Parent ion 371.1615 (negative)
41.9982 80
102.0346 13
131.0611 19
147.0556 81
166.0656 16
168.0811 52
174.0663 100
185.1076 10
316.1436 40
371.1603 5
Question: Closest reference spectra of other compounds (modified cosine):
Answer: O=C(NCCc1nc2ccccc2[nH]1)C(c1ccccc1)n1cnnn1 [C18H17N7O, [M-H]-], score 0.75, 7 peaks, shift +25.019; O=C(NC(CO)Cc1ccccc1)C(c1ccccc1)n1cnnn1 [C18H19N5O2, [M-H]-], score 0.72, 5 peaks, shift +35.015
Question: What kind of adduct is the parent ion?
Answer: [M-H]-
Question: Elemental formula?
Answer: C21H20N6O
Question: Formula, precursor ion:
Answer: C21H19N6O-
Question: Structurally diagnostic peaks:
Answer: 41.9982 = cyanate
Question: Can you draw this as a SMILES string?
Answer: O=C(NC1CCCc2c1[nH]c1ccccc21)C(c1ccccc1)n1cnnn1
Question: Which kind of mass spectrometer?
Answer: Orbitrap ID-X, MSn scans merged into one pseudo-MS2
Question: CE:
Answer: stepped or merged NCE 15/20/40/60
